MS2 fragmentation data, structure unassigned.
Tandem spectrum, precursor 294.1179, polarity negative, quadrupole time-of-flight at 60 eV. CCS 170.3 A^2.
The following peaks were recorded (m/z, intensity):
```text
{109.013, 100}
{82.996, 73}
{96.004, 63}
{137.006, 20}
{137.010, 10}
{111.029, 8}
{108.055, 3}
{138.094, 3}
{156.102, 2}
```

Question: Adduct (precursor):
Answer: [M-H]-
Question: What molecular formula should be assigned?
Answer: C15H21NO3S
Question: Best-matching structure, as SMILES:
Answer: O=C(O)CCC1CCCN(C(=O)CCc2ccsc2)C1
